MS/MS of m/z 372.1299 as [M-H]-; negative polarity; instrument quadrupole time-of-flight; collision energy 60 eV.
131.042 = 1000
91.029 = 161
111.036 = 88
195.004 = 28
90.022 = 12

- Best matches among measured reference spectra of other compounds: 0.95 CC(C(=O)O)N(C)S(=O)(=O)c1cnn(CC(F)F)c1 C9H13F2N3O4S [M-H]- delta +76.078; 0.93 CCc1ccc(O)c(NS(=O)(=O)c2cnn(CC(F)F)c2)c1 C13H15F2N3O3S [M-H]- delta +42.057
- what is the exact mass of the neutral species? 373.1384
- Candidate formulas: C18H26ClFNO2P (-0.5 ppm), C15H21F2N5O2S (-3.3 ppm), C14H20FN5O6 (-6.9 ppm); 87 CHNOPSFCl formulas within 10 ppm
- Which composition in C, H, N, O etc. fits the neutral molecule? C15H21F2N5O2S
- Major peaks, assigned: 131.042 C5H5F2N2-, 111.036 C5H4FN2-, 91.029 C5H3N2-
- Unsaturation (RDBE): 7
- Anyone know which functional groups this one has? sulfonamide, pyrazole
- Common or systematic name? N-(5-cycloheptyl-1H-pyrazol-3-yl)-1-(2,2-difluoroethyl)-1H-pyrazole-4-sulfonamide
- Which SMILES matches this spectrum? O=S(=O)(Nc1cc(C2CCCCCC2)[nH]n1)c1cnn(CC(F)F)c1
